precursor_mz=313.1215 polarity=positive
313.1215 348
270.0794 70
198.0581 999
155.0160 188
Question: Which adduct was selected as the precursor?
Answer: [M+H]+
Question: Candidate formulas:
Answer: C14H20N2O4S (-0.5 ppm), C14H17F5O2 (-2.1 ppm), C15H16N6S (-4.8 ppm), C9H15F3N6O3 (-5.0 ppm); 24 CHNOPSFCl formulas within 5 ppm
Question: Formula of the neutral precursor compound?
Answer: C14H20N2O4S
Question: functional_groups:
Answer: amide, sulfonamide, benzene ring, morpholine
Question: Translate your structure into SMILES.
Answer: Cc1ccc(S(=O)(=O)N(C)CC(=O)N2CCOCC2)cc1
Question: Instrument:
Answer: Orbitrap ID-X
Question: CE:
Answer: NCE 20%
